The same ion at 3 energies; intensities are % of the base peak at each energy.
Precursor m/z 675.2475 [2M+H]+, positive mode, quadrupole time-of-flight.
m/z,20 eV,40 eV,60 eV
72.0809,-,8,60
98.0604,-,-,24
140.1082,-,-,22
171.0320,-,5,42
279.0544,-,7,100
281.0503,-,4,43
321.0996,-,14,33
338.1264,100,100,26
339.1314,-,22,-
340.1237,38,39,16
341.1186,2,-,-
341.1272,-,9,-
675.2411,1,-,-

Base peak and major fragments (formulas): 338.1264 C16H21ClN3O3+, 171.0320 C7H8ClN2O+, 140.1082 C8H14NO+, 98.0604 C5H8NO+, 72.0809 C4H10N+
Formula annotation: C16H20ClN3O3
Proposed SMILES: CC(C)N1CC(C(=O)Nc2ccc(C(N)=O)c(Cl)c2)CCC1=O
